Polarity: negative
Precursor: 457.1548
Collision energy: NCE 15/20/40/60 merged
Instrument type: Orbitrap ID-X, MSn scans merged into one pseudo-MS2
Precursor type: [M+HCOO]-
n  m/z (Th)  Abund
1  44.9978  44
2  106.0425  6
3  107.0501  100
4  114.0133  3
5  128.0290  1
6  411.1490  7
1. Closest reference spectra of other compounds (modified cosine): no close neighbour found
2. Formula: C21H24N4O3S
3. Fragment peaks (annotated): 411.1490 C21H23N4O3S-, 107.0501 C7H7O-, 106.0425 C7H6O-
4. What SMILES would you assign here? COc1ccc(CNC(=O)CSc2nnc(COc3ccccc3C)n2C)cc1
